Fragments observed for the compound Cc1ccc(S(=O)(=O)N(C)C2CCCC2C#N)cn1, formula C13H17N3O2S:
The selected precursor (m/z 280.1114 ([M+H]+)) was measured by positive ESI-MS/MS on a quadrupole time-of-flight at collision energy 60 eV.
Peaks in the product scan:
+++ (> 30 %) at m/z 93.057 [C6H7N+].
++ (5–30 %) at m/z 92.050 [C6H6N+]	78.034 [C5H4N+]	66.046 [C5H6+]	70.065 [C4H8N+]	67.041 [C4H5N+]	65.038 [C5H5+].
+ (≤ 5 %) at m/z 82.065 [C5H8N+]	80.049 [C5H6N+]	121.077 [C7H9N2+].
Collision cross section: 160.0
